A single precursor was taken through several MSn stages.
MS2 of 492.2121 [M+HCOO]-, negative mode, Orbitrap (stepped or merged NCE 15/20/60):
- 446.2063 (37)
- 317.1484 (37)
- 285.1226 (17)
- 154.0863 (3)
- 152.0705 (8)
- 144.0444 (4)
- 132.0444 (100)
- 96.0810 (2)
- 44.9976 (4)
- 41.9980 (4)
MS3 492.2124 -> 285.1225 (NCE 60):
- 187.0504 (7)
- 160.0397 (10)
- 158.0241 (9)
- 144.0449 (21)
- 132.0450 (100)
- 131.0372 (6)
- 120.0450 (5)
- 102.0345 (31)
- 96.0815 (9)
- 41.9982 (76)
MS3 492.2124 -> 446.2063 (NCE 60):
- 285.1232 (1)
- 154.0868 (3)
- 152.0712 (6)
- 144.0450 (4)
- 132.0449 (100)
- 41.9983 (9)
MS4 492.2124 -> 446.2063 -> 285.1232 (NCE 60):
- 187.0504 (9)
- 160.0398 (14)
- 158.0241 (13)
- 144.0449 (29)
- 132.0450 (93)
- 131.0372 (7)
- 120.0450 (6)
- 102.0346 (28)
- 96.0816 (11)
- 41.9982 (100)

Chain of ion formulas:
C27H30N3O6- -(C11H13NO3)-> C16H17N2O3-
C27H30N3O6- -(CH2O2)-> C26H28N3O4- -(C10H11NO)-> C16H17N2O3-
Which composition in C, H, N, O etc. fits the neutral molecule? C26H29N3O4
Chemical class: Organic acids and derivatives > Carboxylic acids and derivatives
So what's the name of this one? EiM08-03966
Can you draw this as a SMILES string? COC(=O)C(Cc1c[nH]c2ccccc12)NC(=O)C(CC(C)C)N1Cc2ccccc2C1=O
